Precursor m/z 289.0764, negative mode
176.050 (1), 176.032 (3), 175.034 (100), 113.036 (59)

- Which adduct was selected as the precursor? [M-H]-
- Candidate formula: C13H14N4O2S
- Fragment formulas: 175.034 C9H7N2S-; 113.036 C4H5N2O2-
- Propose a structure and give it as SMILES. CNC(=O)CNC(=O)Nc1cc(-c2ccccc2)ns1
- What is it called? N-methyl-2-{[(3-phenyl-1,2-thiazol-5-yl)carbamoyl]amino}acetamide
- Which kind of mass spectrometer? Bruker timsTOF Pro 2
- Energy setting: 20 eV
- CCS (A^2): 180.5
